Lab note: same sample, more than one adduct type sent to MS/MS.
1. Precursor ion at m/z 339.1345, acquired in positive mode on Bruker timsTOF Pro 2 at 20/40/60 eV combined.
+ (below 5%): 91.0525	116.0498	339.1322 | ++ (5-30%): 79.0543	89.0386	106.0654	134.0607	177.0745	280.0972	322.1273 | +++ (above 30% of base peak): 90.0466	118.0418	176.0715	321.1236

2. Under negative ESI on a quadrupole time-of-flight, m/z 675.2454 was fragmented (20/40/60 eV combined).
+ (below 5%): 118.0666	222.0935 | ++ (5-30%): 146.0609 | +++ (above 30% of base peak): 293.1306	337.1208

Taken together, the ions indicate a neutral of 338.1272 from 339.1345 as [M+H]+, 338.1263 from 675.2454 as [2M-H]-.
Assigned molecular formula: C19H18N2O4
Main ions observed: from the [M+H]+ precursor, 321.1236 C19H17N2O3+; 176.0715 C10H10NO2+; 118.0418 C8H6O+; 90.0466 C7H6+; 89.0386 C7H5+
Proposed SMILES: CC(=O)NCc1ccc(C(=O)N2CCc3cc(C(=O)O)ccc32)cc1
Name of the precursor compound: 1-[4-(acetamidomethyl)benzoyl]-2,3-dihydro-1H-indole-5-carboxylic acid
